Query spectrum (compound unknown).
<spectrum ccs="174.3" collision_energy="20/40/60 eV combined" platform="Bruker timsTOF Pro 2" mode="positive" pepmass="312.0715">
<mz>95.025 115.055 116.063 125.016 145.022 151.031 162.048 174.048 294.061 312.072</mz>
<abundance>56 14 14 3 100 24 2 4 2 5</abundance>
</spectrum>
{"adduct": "[M+H]+", "formula": "C14H12ClF2N3O", "smiles": "O=C(NC1CC1c1cccc(Cl)c1)c1ccn(C(F)F)n1", "name": "N-[(1R,2S)-2-(3-chlorophenyl)cyclopropyl]-1-(difluoromethyl)-1H-pyrazole-3-carboxamide"}
